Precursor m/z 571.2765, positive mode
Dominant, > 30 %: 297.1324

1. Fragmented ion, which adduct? [2M+Na]+
2. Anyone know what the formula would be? C14H18N4O2
3. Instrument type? Bruker timsTOF Pro 2
4. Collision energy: 20/40/60 eV combined
5. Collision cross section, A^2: 225.2
